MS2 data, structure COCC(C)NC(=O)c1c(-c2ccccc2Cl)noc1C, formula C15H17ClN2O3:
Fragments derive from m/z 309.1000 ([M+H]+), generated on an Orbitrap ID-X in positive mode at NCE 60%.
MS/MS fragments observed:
(43.018; 18) C2H3O+
(123.000; 4)
(139.006; 4)
(150.011; 45) C8H5ClN+
(177.022; 33) C9H6ClN2+
(178.006; 100) C9H5ClNO+
